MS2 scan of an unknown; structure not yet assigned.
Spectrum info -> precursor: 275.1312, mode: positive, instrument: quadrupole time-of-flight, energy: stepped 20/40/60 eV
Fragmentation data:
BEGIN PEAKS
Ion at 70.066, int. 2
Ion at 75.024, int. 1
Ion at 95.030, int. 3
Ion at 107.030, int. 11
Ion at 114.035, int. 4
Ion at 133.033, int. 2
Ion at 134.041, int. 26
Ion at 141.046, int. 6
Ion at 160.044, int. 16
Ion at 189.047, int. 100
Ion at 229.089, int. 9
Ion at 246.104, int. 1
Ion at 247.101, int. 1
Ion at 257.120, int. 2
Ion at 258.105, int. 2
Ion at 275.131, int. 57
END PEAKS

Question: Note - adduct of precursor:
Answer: [M+H]+
Question: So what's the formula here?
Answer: C14H15FN4O
Question: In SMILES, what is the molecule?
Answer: NC1CCN(C(=O)c2ccn(-c3cccc(F)c3)n2)C1
Question: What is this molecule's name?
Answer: (3R)-1-[1-(3-fluorophenyl)-1H-pyrazole-3-carbonyl]pyrrolidin-3-amine
